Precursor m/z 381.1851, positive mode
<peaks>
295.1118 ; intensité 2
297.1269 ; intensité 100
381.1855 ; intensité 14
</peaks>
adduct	[M+H]+
formula	C19H28N2O4S
precursor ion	C19H29N2O4S+
fragments	297.1269 C14H21N2O3S+
groups	amide, sulfonamide, benzene ring, piperazine
smiles	CC1(C)Cc2cccc(S(=O)(=O)N3CCN(C(=O)C(C)(C)C)CC3)c2O1
instrument	Bruker timsTOF Pro 2
collision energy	20 eV
ccs	189.8
